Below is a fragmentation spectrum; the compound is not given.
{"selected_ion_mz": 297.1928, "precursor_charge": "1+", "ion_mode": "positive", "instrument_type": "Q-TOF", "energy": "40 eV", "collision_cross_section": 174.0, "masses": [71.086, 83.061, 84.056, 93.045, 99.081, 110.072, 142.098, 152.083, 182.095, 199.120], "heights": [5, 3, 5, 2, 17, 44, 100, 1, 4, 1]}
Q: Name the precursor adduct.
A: [M+H]+
Q: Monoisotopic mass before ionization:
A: 296.1848
Q: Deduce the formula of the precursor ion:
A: C14H25N4O3+
Q: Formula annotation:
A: C14H24N4O3
Q: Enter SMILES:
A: COCCn1ccc(NC(=O)CNC(=O)CC(C)(C)C)n1
